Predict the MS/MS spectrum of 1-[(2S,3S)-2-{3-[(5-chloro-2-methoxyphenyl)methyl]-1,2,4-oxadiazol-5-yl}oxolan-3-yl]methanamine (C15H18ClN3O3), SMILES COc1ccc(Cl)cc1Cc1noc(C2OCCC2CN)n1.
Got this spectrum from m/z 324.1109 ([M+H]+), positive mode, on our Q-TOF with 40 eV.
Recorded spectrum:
ions <- data.frame(mz = c(125.0157, 155.0263, 181.0293, 162.0792, 127.0315, 174.0793, 209.0483, 91.0549, 161.0712, 178.0298, 166.0298),
  y = c(100, 51, 46, 16, 15, 15, 10, 9, 7, 7, 7))
Ion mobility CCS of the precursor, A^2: 171.8
